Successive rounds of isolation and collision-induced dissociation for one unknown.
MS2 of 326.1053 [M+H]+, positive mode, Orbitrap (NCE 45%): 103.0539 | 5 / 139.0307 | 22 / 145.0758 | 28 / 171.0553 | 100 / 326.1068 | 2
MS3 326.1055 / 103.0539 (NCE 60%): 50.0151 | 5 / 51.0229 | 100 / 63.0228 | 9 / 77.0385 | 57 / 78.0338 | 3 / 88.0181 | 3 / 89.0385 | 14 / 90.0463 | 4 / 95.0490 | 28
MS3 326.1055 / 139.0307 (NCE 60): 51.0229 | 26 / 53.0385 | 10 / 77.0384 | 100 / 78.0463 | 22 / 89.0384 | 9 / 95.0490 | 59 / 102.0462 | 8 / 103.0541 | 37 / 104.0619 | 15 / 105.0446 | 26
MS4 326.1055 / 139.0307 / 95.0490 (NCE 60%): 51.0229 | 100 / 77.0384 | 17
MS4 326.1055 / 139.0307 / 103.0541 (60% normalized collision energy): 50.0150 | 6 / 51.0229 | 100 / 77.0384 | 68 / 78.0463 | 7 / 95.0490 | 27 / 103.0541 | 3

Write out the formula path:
C18H17ClN3O+, minus C10H10ClN3O gives C8H7+
C18H17ClN3O+, minus C10H9N3O gives C8H8Cl+, minus ClH gives C8H7+
Formula	C18H16ClN3O
Smiles	O=C(NCCc1ccc(Cl)cc1)c1cccn1-c1cccnc1
Name	N-[2-(4-CHLOROPHENYL)ETHYL]-1-(PYRIDIN-3-YL)-1H-PYRROLE-2-CARBOXAMIDE
